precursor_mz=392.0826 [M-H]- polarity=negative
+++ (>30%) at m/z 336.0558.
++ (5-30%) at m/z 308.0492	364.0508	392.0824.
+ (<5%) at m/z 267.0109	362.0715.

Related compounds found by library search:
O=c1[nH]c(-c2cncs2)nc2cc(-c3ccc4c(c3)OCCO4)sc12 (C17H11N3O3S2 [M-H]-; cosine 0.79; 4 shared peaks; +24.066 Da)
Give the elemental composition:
C19H15N5O3S
Inferred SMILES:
O=c1[nH]c(-c2nnc(C3CC3)[nH]2)nc2cc(-c3ccc4c(c3)OCCO4)sc12
Which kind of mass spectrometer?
Bruker timsTOF Pro 2
Collision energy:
40 eV
CCS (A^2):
216.4
